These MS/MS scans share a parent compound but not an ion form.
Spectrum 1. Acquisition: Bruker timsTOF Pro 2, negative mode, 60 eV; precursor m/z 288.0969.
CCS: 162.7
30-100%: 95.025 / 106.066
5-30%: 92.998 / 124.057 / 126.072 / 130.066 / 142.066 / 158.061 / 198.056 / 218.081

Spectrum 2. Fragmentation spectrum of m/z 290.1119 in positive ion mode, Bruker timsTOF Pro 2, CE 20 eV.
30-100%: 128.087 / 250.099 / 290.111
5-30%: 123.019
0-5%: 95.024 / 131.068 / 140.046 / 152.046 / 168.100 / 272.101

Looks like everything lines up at 289.1042 from 288.0969 as [M-H]-, 289.1046 from 290.1119 as [M+H]+ neutral.
Q: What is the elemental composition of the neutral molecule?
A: C12H14F3N3O2
Q: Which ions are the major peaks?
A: from the [M-H]- precursor, 126.072 C7H9FN-, 124.057 C7H7FN-, 106.066 C7H8N-, 95.025 C4H3N2O-
Q: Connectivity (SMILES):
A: CC1(C)C(C(F)(F)F)CCN1C(=O)c1ccc(=O)[nH]n1
